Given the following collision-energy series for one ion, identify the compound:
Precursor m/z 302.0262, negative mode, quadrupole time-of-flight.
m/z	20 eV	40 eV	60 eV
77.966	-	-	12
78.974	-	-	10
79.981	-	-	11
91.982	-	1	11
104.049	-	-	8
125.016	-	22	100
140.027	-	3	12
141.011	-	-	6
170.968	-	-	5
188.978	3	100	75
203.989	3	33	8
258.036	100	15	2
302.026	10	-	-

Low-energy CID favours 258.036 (C11H13ClNO2S-), whereas high-energy CID favours 125.016 (C7H6Cl-).
1. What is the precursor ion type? [M-H]-
2. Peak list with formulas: 258.036 C11H13ClNO2S-; 203.989 C7H7ClNO2S-; 188.978 C7H6ClO2S-; 125.016 C7H6Cl-; 91.982 CH2NO2S-; 79.981 H2NO2S-; 77.966 NO2S-
3. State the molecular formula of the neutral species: C12H14ClNO4S
4. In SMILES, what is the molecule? c1(S(=O)(=O)N2CCC(C(=O)O)C2)cc(Cl)ccc1C
